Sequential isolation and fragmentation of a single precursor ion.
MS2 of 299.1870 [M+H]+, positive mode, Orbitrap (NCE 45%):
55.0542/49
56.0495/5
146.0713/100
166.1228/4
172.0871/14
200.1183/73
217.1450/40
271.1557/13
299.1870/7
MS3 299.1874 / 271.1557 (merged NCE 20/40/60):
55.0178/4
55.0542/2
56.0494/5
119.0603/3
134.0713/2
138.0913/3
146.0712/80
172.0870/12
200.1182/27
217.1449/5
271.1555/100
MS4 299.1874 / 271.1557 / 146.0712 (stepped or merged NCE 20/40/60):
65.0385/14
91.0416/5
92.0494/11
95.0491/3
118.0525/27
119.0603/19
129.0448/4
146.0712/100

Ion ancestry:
C17H23N4O+, minus C2H4 gives C15H19N4O+, minus C7H11NO gives C8H8N3+
Provide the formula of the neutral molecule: C17H22N4O. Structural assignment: O=C(NC1CCN(c2nc3ccccc3[nH]2)CC1)C1CCC1.
